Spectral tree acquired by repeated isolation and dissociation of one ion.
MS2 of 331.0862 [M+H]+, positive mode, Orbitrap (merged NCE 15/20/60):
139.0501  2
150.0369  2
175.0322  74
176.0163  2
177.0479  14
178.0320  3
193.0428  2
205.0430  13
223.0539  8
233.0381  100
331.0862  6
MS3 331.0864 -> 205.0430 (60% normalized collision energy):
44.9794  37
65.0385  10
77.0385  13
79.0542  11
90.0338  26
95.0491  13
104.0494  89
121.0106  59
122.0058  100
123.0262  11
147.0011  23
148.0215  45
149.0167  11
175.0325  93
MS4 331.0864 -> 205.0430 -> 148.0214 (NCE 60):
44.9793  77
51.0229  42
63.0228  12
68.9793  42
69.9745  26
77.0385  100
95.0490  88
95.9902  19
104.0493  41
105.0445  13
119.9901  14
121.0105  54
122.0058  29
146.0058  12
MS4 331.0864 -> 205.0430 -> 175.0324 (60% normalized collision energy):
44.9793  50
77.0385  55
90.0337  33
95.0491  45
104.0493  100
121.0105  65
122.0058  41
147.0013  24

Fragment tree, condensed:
C15H15N4O3S+ -(C5H6N2O2)-> C10H9N2OS+ -(C2H3NO)-> C8H6NS+
C15H15N4O3S+ -(C5H6N2O2)-> C10H9N2OS+ -(CH2O)-> C9H7N2S+
FORMULA: C15H14N4O3S
SMILES: Cc1cc(NC(=O)Cn2cnc3sc4c(c3c2=O)CCC4)no1
